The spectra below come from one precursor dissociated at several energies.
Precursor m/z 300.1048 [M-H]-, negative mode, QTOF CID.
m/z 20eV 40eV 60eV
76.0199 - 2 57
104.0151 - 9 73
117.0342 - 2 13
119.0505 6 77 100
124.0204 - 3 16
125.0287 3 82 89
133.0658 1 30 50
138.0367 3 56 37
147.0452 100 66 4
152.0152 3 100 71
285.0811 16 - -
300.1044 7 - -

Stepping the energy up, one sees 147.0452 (C9H7O2-) lose its lead to 119.0505 (C8H7O-).
Question: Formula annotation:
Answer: C17H16FNO3
Question: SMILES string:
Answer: O=C(Nc1ccc(OC)c(F)c1)C1COc2ccccc2C1
Question: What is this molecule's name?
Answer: N-(3-fluoro-4-methoxyphenyl)-3,4-dihydro-2H-1-benzopyran-3-carboxamide
